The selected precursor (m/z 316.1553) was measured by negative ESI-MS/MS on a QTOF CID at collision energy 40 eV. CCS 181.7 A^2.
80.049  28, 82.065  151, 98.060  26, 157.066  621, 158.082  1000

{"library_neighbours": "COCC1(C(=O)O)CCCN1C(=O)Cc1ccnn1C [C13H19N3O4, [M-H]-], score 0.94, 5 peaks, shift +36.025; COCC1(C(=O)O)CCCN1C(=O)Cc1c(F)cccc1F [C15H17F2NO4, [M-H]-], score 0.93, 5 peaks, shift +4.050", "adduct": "[M-H]-", "formula": "C18H23NO4", "smiles": "COCC1(C(=O)O)CCCN1C(=O)Cc1ccc2c(c1)CCC2"}
